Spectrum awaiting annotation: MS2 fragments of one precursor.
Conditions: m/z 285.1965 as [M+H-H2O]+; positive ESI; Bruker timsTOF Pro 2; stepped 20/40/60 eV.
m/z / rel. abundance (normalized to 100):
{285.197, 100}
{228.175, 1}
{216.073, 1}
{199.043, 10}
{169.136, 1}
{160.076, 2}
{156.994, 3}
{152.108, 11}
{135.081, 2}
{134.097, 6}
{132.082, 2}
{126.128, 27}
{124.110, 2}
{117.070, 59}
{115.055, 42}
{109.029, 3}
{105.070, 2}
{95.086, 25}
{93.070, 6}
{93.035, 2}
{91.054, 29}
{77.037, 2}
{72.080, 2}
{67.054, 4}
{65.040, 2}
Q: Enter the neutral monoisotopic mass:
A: 302.1994
Q: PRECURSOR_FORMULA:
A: C18H25N2O+
Q: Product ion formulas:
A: 117.070 C9H9+, 115.055 C9H7+, 91.054 C7H7+
Q: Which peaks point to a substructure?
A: 91.054 = benzyl/tropylium
Q: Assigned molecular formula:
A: C18H26N2O2
Q: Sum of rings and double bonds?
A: 7
Q: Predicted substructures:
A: alcohol, urea, benzene ring
Q: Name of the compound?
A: 3-({bicyclo[4.2.0]octa-1,3,5-trien-7-yl}methyl)-1-[(2-hydroxycyclohexyl)methyl]-1-methylurea
Q: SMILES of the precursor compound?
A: CN(CC1CCCCC1O)C(=O)NCC1Cc2ccccc21
